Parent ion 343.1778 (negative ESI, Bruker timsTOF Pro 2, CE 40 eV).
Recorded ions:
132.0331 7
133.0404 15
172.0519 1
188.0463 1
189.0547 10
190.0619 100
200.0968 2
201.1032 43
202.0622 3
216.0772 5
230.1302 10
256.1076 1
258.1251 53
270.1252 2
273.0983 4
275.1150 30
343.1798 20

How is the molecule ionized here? [M-H]-
Precursor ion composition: C18H23N4O3-
Identify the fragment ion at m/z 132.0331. C7H4N2O-
Which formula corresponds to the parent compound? C18H24N4O3
Rings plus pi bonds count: 9
Compound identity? 3-[1-(1-cyclopentyl-2-oxo-2,3-dihydro-1H-1,3-benzodiazol-5-yl)-N-methylformamido]-N-methylpropanamide
Report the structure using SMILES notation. CNC(=O)CCN(C)C(=O)c1ccc2c(c1)[nH]c(=O)n2C1CCCC1
